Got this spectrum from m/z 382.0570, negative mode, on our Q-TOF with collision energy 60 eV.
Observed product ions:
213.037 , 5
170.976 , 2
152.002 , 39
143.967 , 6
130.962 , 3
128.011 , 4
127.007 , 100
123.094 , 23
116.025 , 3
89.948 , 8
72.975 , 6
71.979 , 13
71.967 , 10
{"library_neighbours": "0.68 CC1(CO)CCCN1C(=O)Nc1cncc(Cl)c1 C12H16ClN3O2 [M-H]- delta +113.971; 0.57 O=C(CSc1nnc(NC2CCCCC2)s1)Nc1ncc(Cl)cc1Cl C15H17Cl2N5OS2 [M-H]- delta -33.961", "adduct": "[M-H]-", "candidate_formulas": "C15H18ClN5OS2 (+0.4 ppm), C16H13F3N3O3P (-1.0 ppm), C11H16F2N5O4PS (+3.7 ppm); 166 CHNOPSFCl formulas within 10 ppm", "formula": "C15H18ClN5OS2", "fragments": "127.007 C5H4ClN2-, 72.975 C2HOS-, 71.967 C2OS-", "name": "N-(5-chloropyridin-2-yl)-2-{[5-(cyclohexylamino)-1,3,4-thiadiazol-2-yl]sulfanyl}acetamide", "smiles": "O=C(CSc1nnc(NC2CCCCC2)s1)Nc1ccc(Cl)cn1"}
